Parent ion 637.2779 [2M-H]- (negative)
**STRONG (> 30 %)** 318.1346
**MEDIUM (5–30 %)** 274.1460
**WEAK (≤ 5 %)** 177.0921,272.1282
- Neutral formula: C17H21NO5
- Best-matching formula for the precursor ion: C34H41N2O10-
- In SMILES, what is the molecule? O=C(O)C1CCCN1C(=O)c1ccc(OCC2CCCO2)cc1
- Compound: (2R)-1-{4-[(oxolan-2-yl)methoxy]benzoyl}pyrrolidine-2-carboxylic acid
- Which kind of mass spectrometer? Bruker timsTOF Pro 2
- Which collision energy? 40 eV
- CCS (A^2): 243.8
